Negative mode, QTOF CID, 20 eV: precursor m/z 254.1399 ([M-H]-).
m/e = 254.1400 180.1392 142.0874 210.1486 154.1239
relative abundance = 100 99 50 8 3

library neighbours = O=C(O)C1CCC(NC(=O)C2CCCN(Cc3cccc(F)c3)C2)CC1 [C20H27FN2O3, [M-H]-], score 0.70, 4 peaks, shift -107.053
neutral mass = 255.1471
formula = C13H21NO4
neutral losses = CO2 (carbon dioxide) to 210.1486
rdbe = 4
smiles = CC1CCCN(C(=O)C2CCCOC2)C1C(=O)O
name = 3-methyl-1-(oxane-3-carbonyl)piperidine-2-carboxylic acid
